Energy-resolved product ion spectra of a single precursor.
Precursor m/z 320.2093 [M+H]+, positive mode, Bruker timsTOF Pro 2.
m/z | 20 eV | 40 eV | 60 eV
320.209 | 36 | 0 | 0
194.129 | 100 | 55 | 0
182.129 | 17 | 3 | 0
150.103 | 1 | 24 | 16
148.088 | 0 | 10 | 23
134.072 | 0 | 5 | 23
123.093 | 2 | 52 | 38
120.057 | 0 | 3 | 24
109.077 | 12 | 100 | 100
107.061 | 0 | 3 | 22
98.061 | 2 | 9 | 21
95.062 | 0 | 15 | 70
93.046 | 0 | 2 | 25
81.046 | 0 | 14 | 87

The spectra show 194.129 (C10H16N3O+) as the strongest signal at low energy, with 109.077 (C6H9N2+) taking its place at high energy.
1. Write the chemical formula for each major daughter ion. 194.129 C10H16N3O+, 182.129 C9H16N3O+, 150.103 C8H12N3+, 148.088 C8H10N3+, 134.072 C7H8N3+, 123.093 C7H11N2+, 120.057 C6H6N3+, 109.077 C6H9N2+
2. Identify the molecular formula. C16H25N5O2
3. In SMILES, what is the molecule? CCn1cc(C2CN(Cc3nc(C(C)(C)C)no3)CCO2)cn1
4. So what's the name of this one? 4-[(3-tert-butyl-1,2,4-oxadiazol-5-yl)methyl]-2-(1-ethyl-1H-pyrazol-4-yl)morpholine
